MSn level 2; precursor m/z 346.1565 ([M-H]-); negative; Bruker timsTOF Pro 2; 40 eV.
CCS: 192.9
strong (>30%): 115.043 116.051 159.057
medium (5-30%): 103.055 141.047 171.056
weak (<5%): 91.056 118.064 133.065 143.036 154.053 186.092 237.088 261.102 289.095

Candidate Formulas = C21H21N3O2 (+1.2 ppm), C18H22FN3O3 (-2.1 ppm), C19H26NO3P (-3.6 ppm); 51 CHNOPSFCl formulas within 10 ppm
Formula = C21H21N3O2
Fragments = 159.057 C9H7N2O-; 116.051 C8H6N-; 115.043 C8H5N-
Smiles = O=C(NC(Cc1ccccc1)C(=O)NC1CC1)c1ccc2cc[nH]c2c1
